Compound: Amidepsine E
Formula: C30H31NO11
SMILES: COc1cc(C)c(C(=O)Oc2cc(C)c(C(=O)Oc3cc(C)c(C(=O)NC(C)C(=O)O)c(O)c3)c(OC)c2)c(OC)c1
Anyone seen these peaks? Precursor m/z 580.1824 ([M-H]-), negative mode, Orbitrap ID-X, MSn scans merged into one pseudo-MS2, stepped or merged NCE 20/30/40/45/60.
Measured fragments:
strong (>30%): 208.0973 149.0242 137.0607 122.0372 114.0195 88.0401
medium (5-30%): 580.1794 252.0864 150.0321 123.0450 105.0345 41.9984
